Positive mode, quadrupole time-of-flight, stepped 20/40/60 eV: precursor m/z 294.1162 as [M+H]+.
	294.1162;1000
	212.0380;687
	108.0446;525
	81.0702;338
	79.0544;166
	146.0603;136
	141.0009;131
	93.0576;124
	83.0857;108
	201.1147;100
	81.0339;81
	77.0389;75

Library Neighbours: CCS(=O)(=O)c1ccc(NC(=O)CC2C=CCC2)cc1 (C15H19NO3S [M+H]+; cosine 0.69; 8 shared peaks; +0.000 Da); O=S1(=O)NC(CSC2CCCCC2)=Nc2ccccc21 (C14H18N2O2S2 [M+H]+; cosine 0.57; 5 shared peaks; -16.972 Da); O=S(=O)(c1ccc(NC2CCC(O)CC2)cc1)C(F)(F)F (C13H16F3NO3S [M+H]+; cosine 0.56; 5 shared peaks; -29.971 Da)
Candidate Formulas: C15H19NO3S (+1.2 ppm), C10H14F3N5O2 (-3.5 ppm), C11H19NO8 (-7.3 ppm); 26 CHNOPSFCl formulas within 10 ppm
Formula: C15H19NO3S
Diagnostic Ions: 77.0389 = phenyl
Smiles: CCS(=O)(=O)c1ccc(NC(=O)C2CC=CCC2)cc1
